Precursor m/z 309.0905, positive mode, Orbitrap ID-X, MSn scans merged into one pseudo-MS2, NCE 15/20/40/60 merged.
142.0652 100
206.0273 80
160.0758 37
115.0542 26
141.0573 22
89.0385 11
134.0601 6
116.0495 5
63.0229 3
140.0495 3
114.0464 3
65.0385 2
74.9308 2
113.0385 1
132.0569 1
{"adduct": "[M+H]+", "formula": "C14H16N2O4S", "smiles": "CC(C(=O)O)N(C)S(=O)(=O)Cc1cccc2cccnc12"}
